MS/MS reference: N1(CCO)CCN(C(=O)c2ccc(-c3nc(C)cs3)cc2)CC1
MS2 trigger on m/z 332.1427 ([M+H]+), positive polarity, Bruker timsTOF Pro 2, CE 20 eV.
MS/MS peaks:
LARGE: 202.033 [C11H8NOS+]; 332.143 [C17H22N3O2S+]
MEDIUM: 113.108 [C6H13N2+]; 246.059
SMALL: 245.075 [C13H13N2OS+]; 289.101 [C15H17N2O2S+]
Ion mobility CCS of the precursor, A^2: 191.1
